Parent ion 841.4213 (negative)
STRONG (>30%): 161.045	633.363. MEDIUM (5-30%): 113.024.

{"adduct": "[M+HCOO]-", "neutral_mass": "796.4245", "formula": "C41H64O15", "fragments": "633.363 C35H53O10-, 161.045 C6H9O5-, 113.024 C5H5O3-", "smiles": "OC1C(O)COC(OC2C(O)CC3(C)C(CCC4(C)C3CC=C3C5CC(C)(C=O)CCC5(C(=O)OC5OC(CO)C(O)C(O)C5O)CCC34C)C2(C)CO)C1O", "instrument": "Orbitrap ID-X", "collision_energy": "20% (normalized)"}
